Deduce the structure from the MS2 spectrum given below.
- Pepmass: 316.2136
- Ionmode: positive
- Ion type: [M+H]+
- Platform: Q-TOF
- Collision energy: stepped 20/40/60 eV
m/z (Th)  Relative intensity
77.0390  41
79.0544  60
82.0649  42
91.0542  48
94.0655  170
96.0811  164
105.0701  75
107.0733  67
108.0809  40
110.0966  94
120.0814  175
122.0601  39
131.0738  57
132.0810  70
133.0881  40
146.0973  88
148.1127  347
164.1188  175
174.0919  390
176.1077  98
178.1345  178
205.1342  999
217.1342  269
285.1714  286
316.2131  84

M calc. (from [M+H]+): 316.2136 - 1.0073 = 315.2063 Da
Within 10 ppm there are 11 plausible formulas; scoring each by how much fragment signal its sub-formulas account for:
C17H25N5O +1.3 ppm, 100%
C14H26FN5O2 -2.3 ppm, 52%
C15H30N3O2P -3.9 ppm, 52%
C17H30FNOS +9.9 ppm, 51%
Formula C17H25N5O matches the most product ion signal (+1.3 ppm, 8 rings plus double bonds).
Working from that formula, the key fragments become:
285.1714 C16H21N4O+, loss of methylamine (CH5N)
217.1342 C13H17N2O+, loss of C4H9N3
205.1342 C12H17N2O+, loss of C5H9N3
178.1345 C10H16N3+, loss of C7H10N2O
174.0919 C11H12NO+, loss of C6H14N4
164.1188 C9H14N3+, loss of C8H12N2O
148.1127 C10H14N+, loss of C7H12N4O
Structural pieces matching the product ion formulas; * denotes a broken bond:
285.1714 *C(=O)c1ccc(C2CCCCN2CCn2cccn2)n1C
217.1342 *CCN1CCCCC1c1ccc(C(*)=O)n1C
178.1345 *C1CCCCN1CCn1cccn1
164.1188 *CCCCN(*)CCn1cccn1
The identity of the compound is CNC(=O)c1ccc(C2CCCCN2CCn2cccn2)n1C, formula C17H25N5O.
